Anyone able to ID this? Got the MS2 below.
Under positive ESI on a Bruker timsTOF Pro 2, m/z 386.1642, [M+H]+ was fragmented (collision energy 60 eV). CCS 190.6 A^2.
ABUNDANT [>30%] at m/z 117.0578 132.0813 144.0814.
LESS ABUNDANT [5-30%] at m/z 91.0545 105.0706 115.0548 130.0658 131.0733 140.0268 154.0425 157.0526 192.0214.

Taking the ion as [M+H]+, the neutral mass is 386.1642 - 1.0073 = 385.1569 Da.
Searched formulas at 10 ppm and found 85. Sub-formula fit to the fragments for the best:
C17H25FN3O4P +0.7 ppm, 100%
C21H24ClN3O2 +3.2 ppm, 100%
C20H24N3O3P +3.6 ppm, 100%
C21H24ClN3O2 and C20H24N3O3P tie on the fragments. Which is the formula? C21H24ClN3O2 (+3.2 ppm, RDBE 11).
Consistent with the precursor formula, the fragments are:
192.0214 C10H7ClNO+, loss of C11H18N2O
144.0814 C10H10N+, loss of C11H15ClN2O2
140.0268 C7H7ClN+, loss of C14H18N2O2
132.0813 C9H10N+, loss of C12H15ClN2O2
131.0733 C9H9N+, loss of C12H16ClN2O2
130.0658 C9H8N+, loss of C12H17ClN2O2
117.0578 C8H7N+, loss of C13H18ClN2O2
115.0548 C9H7+, loss of C12H18ClN3O2
91.0545 C7H7+, loss of C14H18ClN3O2; benzyl/tropylium
Result: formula C21H24ClN3O2, SMILES O=C1C(Nc2ccccc2CN2CCOCC2)CCN1c1cccc(Cl)c1
